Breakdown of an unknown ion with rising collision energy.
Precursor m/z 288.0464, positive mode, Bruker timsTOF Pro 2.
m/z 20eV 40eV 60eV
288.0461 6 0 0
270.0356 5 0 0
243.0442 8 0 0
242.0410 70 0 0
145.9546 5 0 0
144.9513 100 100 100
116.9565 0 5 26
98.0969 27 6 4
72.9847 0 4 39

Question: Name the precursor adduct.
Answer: [M+H]+
Question: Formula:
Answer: C12H14ClNO3S
Question: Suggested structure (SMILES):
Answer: CC1CCCN(C(=O)c2ccc(Cl)s2)C1C(=O)O
Question: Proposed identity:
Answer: 1-(5-chlorothiophene-2-carbonyl)-3-methylpiperidine-2-carboxylic acid
